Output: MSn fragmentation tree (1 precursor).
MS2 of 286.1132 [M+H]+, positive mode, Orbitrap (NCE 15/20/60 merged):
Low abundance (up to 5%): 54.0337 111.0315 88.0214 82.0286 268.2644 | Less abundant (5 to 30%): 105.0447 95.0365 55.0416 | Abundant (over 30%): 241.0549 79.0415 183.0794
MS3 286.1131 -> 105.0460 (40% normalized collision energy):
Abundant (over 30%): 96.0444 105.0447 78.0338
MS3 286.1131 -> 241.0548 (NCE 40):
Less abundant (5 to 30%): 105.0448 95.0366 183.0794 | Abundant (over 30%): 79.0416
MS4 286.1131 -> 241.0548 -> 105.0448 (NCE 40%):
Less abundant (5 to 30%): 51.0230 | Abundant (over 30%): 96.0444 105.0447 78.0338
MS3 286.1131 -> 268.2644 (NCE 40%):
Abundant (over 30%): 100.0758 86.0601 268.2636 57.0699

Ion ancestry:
C14H16N5S+ -(C2H7N)-> C12H9N4S+ -(C6H4N2S)-> C6H5N2+
1. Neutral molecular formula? C14H15N5S
2. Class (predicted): Organoheterocyclic compounds > Pyridines and derivatives
3. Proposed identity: Dp44mT
4. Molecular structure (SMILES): CN(C)C(=S)NN=C(c1ccccn1)c1ccccn1
